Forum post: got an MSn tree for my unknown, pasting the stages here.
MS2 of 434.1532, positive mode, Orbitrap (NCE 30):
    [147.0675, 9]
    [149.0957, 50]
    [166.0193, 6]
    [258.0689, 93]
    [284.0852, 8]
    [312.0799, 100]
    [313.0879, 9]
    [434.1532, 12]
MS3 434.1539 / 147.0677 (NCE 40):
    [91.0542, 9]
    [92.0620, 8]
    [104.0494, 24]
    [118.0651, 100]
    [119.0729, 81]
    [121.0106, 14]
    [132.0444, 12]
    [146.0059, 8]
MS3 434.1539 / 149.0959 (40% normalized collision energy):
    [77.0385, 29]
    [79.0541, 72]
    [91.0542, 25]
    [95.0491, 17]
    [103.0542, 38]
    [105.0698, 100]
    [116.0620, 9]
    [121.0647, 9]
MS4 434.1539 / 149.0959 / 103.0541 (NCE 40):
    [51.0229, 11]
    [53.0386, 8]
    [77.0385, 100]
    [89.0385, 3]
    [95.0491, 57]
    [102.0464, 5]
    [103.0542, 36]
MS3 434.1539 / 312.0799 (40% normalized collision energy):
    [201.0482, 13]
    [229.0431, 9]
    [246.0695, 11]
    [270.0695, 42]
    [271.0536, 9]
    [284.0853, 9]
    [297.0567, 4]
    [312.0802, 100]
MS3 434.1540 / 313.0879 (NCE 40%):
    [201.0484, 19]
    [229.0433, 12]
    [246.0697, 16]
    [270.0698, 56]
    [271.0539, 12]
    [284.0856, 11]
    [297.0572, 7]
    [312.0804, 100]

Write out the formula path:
C24H24N3O3S+, minus C15H15N2O2S gives C9H9NO+
C24H24N3O3S+, minus C14H11N3O2S gives C10H13O+, minus C2H6O gives C8H7+
C24H24N3O3S+, minus C8H10O gives C16H14N3O2S+
{"adduct": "[M+H]+", "formula": "C24H23N3O3S", "smiles": "Cc1ccc(C)c(OC(C)C(=O)Nc2ccc(-c3csc4nc(C)cc(=O)n34)cc2)c1"}
